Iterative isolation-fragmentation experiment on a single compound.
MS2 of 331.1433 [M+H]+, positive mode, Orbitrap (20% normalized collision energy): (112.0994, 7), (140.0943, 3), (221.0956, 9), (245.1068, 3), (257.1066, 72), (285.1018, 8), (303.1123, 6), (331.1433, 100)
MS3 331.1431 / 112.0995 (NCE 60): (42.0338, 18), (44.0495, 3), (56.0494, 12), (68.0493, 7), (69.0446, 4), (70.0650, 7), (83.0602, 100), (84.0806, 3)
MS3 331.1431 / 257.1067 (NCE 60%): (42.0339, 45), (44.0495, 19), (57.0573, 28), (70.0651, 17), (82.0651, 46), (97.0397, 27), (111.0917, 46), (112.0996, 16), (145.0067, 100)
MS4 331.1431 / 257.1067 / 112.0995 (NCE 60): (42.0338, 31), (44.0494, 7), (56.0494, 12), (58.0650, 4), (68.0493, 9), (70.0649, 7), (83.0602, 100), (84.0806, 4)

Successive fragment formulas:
C13H23N4O4S+, minus C7H11N2O4S gives C6H12N2+
C13H23N4O4S+, minus C3H6O2 gives C10H17N4O2S+, minus C4H5N2O2S gives C6H12N2+
Which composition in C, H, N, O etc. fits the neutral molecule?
C13H22N4O4S
What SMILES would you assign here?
CCOCC(=O)N1CCCN(S(=O)(=O)c2cnn(C)c2)CC1
